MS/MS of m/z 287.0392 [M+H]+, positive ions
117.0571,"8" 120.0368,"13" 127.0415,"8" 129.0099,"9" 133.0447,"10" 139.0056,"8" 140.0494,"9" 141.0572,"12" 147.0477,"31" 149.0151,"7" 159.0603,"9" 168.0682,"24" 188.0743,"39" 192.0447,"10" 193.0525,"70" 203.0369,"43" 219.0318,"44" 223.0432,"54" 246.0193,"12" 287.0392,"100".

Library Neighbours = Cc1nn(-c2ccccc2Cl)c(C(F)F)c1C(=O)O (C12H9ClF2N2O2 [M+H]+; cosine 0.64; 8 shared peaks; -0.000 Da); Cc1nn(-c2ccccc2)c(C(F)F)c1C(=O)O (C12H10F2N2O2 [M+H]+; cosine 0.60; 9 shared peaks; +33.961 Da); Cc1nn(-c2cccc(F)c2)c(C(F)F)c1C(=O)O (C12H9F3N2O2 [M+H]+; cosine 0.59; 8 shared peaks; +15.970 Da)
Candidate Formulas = C12H9ClF2N2O2 (-0.5 ppm), C9H12F2O6S (-1.2 ppm), C11H10O9 (-2.0 ppm), C8H7F5N4S (+2.7 ppm), C15H8ClFN2O (+3.5 ppm); 26 CHNOPSFCl formulas within 5 ppm
Formula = C12H9ClF2N2O2
Fragments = 223.0432 C11H9ClFN2+, 219.0318 C11H8ClN2O+, 203.0369 C11H8ClN2+, 193.0525 C10H10ClN2+, 188.0743 C11H9FN2+
Smiles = Cc1nn(-c2cccc(Cl)c2)c(C(F)F)c1C(=O)O
Instrument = Orbitrap ID-X, MSn scans merged into one pseudo-MS2
Collision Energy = merged NCE 20/40/45/60
